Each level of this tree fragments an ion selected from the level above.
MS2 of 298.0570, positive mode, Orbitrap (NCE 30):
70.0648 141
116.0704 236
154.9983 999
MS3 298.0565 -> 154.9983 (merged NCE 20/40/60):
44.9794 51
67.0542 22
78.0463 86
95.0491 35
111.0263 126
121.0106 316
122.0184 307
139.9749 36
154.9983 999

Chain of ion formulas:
C13H16NO3S2+ -(C6H9NO3)-> C7H7S2+
Question: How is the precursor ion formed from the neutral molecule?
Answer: [M+H]+
Question: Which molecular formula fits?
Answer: C13H15NO3S2
Question: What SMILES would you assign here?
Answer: O=C(O)C1CCCN1C(=O)C1SCCc2sccc21
